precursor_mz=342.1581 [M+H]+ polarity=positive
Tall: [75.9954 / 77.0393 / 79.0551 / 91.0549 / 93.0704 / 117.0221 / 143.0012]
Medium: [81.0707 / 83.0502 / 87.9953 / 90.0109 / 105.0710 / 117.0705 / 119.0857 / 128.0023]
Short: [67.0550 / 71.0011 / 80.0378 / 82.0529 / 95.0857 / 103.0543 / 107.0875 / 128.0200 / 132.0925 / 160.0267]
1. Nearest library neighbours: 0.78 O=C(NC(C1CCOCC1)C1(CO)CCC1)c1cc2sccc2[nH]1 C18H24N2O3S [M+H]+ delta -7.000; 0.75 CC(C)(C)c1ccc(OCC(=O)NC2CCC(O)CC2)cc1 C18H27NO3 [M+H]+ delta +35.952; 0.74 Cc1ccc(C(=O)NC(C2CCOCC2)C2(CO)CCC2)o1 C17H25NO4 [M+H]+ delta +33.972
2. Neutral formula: C16H24ClN3O3
3. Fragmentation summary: 143.0012 C5H4ClN2O+, 117.0221 C4H6ClN2+, 91.0549 C7H7+
4. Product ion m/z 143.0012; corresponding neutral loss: C11H21NO2
5. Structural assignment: Cn1ncc(Cl)c1C(=O)NC(C1CCOCC1)C1(CO)CCC1
6. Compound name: 4-chloro-N-{[1-(hydroxymethyl)cyclobutyl](oxan-4-yl)methyl}-1-methyl-1H-pyrazole-5-carboxamide
7. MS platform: Bruker timsTOF Pro 2
8. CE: 60 eV
9. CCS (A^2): 183.8
